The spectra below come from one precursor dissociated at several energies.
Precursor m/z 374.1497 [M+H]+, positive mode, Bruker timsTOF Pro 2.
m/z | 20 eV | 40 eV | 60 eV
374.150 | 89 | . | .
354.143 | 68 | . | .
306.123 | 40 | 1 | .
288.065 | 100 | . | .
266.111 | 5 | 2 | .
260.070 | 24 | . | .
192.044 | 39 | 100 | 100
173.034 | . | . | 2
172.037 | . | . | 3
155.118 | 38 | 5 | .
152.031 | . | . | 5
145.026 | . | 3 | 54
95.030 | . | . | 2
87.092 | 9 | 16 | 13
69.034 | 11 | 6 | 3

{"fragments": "354.143 C17H19F3N3O2+, 306.123 C13H16F4N3O+, 192.044 C8H6F4N+, 155.118 C8H15N2O+, 145.026 C7H4F3+, 87.092 C4H11N2+, 69.034 C4H5O+", "formula": "C17H19F4N3O2", "smiles": "O=C(CNc1cc(C(F)(F)F)ccc1F)N1CCN(C(=O)C2CC2)CC1"}
